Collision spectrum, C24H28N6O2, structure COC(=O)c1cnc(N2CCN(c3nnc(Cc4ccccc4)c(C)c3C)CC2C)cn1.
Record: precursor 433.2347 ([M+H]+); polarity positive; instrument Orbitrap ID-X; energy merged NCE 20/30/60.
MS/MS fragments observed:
(401.2085,100.0) [C23H25N6O+]  (433.2348,67.8) [C24H29N6O2+]  (280.1813,22.4) [C18H22N3+]  (254.1652,16.6) [C16H20N3+]  (240.1496,15.3) [C15H18N3+]  (91.0539,7.6) [C7H7+]  (238.1342,5.4) [C15H16N3+]  (180.0767,4.6) [C8H10N3O2+]  (84.0805,4.3) [C5H10N+]  (373.2128,3.1) [C22H25N6+]  (239.1292,3.1)  (224.1184,2.6) [C14H14N3+]
